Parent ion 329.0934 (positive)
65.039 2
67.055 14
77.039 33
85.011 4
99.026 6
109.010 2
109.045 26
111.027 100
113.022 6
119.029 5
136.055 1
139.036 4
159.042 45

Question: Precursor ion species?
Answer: [M+H]+
Question: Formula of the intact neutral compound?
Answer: C15H15F3N2OS
Question: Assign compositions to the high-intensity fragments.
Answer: 159.042 C8H6F3+, 111.027 C6H7S+, 77.039 C6H5+
Question: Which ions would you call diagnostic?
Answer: 77.039 = phenyl
Question: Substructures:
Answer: urea, benzene ring, thiophene, trifluoromethyl
Question: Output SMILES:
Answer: O=C(NCCc1cccs1)NCc1cccc(C(F)(F)F)c1
Question: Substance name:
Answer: 3-[2-(thiophen-2-yl)ethyl]-1-{[3-(trifluoromethyl)phenyl]methyl}urea
Question: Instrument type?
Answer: Bruker timsTOF Pro 2
Question: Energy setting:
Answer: 60 eV
Question: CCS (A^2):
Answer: 167.4
